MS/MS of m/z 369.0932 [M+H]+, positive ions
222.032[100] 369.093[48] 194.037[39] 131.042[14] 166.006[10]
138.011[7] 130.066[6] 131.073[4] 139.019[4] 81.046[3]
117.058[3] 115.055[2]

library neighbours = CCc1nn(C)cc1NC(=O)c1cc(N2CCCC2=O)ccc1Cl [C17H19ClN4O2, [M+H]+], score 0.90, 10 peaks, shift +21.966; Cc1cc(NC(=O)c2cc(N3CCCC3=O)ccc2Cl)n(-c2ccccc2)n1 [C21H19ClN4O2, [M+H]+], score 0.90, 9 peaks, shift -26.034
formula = C16H15ClF2N4O2
groups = amide, lactam, benzene ring, imidazole, aryl chloride
smiles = O=C(NCc1nccn1C(F)F)c1cc(N2CCCC2=O)ccc1Cl
instrument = Bruker timsTOF Pro 2
collision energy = 20/40/60 eV combined
ccs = 180.8
